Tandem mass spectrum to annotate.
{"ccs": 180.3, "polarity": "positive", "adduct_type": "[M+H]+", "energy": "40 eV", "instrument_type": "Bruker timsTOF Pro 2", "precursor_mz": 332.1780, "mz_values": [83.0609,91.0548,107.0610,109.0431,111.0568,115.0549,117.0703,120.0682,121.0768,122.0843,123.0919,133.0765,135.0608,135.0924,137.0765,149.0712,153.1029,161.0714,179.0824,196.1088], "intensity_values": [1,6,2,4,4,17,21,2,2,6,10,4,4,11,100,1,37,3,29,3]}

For [M+H]+ the neutral molecule weighs 332.1780 - 1.0073 = 331.1707.
Within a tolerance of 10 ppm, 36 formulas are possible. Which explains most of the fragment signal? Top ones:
C15H23F2N3O3 -0.1 ppm, 99%
C11H22FN9S +1.3 ppm, 100%
C16H27FNO3P -1.6 ppm, 99%
C18H22FN3O2 +3.4 ppm, 100%
C15H26FN3O2S -6.8 ppm, 99%
Equally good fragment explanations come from C18H22FN3O2 and C11H22FN9S. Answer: C18H22FN3O2, with +3.4 ppm error and RDBE 9.
Main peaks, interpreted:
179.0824 C9H11N2O2+, loss of C9H12FN
137.0765 C9H10F+, loss of C9H13N3O2
123.0919 C7H11N2+, loss of C11H12FNO2
122.0843 C7H10N2+, loss of C11H13FNO2
117.0703 C9H9+, loss of C9H14FN3O2
It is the C18H22FN3O2 compound drawn as Cc1cc(F)ccc1C(C)NC(=O)C1CCOC1c1nccn1C.
